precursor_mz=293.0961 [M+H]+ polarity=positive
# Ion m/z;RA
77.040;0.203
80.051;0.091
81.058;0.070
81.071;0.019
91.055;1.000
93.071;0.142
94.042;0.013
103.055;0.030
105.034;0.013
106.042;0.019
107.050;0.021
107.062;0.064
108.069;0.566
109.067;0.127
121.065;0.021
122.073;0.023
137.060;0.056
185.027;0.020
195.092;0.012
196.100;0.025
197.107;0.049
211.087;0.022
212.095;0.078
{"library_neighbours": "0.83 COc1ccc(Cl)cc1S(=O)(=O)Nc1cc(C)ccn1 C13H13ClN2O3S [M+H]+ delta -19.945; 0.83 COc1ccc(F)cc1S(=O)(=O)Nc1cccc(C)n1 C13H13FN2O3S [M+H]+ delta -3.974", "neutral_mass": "292.0882", "formula": "C14H16N2O3S", "diagnostic_ions": "77.040 = phenyl", "smiles": "COc1ccc(C)cc1S(=O)(=O)Nc1ncccc1C", "instrument": "Bruker timsTOF Pro 2", "collision_energy": "40 eV", "ccs": "163.2"}
